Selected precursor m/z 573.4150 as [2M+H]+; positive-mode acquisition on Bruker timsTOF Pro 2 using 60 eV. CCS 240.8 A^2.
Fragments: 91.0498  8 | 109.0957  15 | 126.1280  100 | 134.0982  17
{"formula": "C18H26N2O", "fragments": "134.0982 C9H12N+, 126.1280 C8H16N+", "smiles": "NC(CC1CCCCC1)C(=O)NC1CC1c1ccccc1"}
